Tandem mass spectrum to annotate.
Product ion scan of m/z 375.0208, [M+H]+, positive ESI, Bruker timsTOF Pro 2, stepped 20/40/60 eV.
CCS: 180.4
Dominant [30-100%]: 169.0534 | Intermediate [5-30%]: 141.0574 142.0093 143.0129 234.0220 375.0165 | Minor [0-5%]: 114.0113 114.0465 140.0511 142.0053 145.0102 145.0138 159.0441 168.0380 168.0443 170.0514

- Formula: C17H11ClN2O4S
- Structure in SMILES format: O=C1Nc2ccc(S(=O)(=O)Nc3cc(Cl)ccc3O)c3cccc1c23
- Can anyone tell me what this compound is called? N-(5-chloro-2-hydroxyphenyl)-3-oxo-2-azatricyclo[6.3.1.0,4,12]dodeca-1(11),4(12),5,7,9-pentaene-9-sulfonamide
